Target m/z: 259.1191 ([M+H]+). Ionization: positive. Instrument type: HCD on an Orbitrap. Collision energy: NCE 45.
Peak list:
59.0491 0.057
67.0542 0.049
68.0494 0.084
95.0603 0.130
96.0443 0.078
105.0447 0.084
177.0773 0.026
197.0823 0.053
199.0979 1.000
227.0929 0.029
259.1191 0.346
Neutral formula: C13H14N4O2. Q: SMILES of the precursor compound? COC(=O)C1CCn2c(nnc2-c2cccnc2)C1.
